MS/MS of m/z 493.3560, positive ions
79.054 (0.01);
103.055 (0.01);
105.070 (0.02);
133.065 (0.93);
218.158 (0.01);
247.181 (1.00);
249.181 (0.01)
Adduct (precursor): [2M+H]+
What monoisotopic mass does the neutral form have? 246.1732
Empirical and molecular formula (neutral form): C15H22N2O
Elemental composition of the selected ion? C30H45N4O2+
2D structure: CNCC1CCN(C(=O)c2ccc(C)cc2C)C1
MS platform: Bruker timsTOF Pro 2
Which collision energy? 40 eV
Collision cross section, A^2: 229.7
